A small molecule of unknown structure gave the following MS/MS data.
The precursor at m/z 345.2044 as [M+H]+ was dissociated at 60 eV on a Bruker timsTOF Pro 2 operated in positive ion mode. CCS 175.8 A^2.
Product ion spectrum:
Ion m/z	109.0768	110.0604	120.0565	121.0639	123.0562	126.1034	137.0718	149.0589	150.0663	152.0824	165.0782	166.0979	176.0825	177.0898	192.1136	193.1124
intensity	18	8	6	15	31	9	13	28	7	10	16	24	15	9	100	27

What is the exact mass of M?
344.1961
Elemental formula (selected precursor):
C17H25N6O2+
Annotated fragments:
192.1136 C10H14N3O+, 176.0825 C9H10N3O+, 166.0979 C8H12N3O+, 152.0824 C7H10N3O+, 137.0718 C7H9N2O+, 123.0562 C6H7N2O+, 121.0639 C8H9O+, 109.0768 C6H9N2+
What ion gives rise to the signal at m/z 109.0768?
C6H9N2+
What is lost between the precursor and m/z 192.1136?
C7H11N3O
Candidate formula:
C17H24N6O2
Calc. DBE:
9
What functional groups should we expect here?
amide; methoxy; aniline nitrogen; piperazine; pyrazole; pyrimidine
Best-matching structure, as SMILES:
COc1cc(C)nc(N2CCN(C(=O)CCCn3cccn3)CC2)n1
